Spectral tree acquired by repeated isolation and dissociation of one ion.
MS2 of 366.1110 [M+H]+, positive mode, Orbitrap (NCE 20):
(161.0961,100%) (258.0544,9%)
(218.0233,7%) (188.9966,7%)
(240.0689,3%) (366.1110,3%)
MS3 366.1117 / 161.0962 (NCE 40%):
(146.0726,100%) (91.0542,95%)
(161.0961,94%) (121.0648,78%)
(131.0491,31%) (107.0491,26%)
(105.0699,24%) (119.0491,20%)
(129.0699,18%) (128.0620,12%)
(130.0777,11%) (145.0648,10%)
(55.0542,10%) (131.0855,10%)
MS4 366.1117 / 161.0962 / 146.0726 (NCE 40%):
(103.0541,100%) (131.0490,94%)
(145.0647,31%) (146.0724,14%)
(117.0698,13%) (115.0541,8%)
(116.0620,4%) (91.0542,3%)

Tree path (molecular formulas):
C16H20N3O5S+, minus C5H7N3O4S gives C11H13O+, minus CH3 gives C10H10O+
1. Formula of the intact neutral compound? C16H19N3O5S
2. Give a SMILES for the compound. COc1cccc(C2CCCN2S(=O)(=O)c2cnn(CC(=O)O)c2)c1
